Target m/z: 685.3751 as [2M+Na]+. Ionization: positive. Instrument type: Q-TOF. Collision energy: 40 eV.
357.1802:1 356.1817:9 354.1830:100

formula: C15H29N3O3S
